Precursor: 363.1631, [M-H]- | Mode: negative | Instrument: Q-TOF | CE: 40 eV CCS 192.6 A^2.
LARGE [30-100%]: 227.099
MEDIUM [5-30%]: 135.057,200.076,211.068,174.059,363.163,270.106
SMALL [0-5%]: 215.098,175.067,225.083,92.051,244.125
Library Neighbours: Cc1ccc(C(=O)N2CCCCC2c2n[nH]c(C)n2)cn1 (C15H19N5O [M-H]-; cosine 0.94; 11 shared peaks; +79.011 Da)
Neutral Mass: 364.1699
Candidate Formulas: C21H21FN4O (+1.2 ppm), C20H26ClFN2O (-3.8 ppm), C21H26F2OS (+8.6 ppm), C15H28N2O6S (+9.8 ppm); 67 CHNOPSFCl formulas within 10 ppm
Formula: C21H21FN4O
Fragments: 270.106 C15H13FN3O-; 227.099 C14H12FN2-; 215.098 C13H12FN2-; 211.068 C13H8FN2-; 200.076 C12H9FN2-; 175.067 C10H8FN2-; 174.059 C10H7FN2-; 135.057 C7H7N2O-
Smiles: Cc1ccc(C(=O)N2CCCCC2c2ncc(-c3cccc(F)c3)[nH]2)cn1
